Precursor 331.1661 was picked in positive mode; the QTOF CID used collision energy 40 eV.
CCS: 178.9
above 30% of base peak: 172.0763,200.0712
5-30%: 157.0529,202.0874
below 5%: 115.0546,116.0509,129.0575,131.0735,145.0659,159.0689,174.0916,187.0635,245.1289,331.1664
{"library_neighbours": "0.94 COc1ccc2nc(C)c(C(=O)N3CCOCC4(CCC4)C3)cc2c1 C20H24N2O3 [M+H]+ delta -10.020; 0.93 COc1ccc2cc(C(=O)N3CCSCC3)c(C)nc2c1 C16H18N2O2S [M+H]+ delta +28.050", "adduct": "[M+H]+", "candidate_formulas": "C12H28Cl2N4O2 (-0.3 ppm), C18H22N2O4 (+2.6 ppm), C13H22F4N2O3 (+6.6 ppm); 48 CHNOPSFCl formulas within 10 ppm", "formula": "C18H22N2O4", "rdbe": "9", "smiles": "CCN(CCC(=O)OC)C(=O)c1cc2cc(OC)ccc2nc1C", "name": "methyl 3-[N-ethyl-1-(6-methoxy-2-methylquinolin-3-yl)formamido]propanoate"}
